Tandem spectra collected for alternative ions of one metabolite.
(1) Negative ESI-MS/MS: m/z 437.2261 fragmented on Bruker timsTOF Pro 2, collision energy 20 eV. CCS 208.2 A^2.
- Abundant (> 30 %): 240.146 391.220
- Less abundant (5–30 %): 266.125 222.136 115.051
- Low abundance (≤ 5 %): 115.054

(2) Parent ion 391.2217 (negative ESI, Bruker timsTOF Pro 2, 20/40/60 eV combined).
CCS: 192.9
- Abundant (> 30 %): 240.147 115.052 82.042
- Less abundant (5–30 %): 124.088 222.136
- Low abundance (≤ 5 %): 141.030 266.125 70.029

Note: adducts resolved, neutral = 392.2279 from 437.2261 as [M+HCOO]-, 392.2290 from 391.2217 as [M-H]-.
Formula: C17H28N8O3
Fragments: from the [M+HCOO]- precursor, 391.220 C17H27N8O3-, 266.125 C11H16N5O3-, 240.146 C10H18N5O2-, 222.136 C10H16N5O-, 115.051 C4H7N2O2-
Smiles: CC(C)n1nccc1NC(=O)NCC(O)CNC(=O)Nc1ccnn1C(C)C
